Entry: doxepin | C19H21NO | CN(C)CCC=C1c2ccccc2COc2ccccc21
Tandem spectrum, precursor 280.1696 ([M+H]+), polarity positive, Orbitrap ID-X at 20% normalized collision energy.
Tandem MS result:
INTENSE (> 30 %) | 280.1696 [C19H22NO+]
MODERATE (5–30 %) | 235.1115 [C17H15O+] / 107.0487 [C7H7O+] / 58.0648 [C3H8N+]
FAINT (≤ 5 %) | 117.0694 [C9H9+] / 84.0804 [C5H10N+]
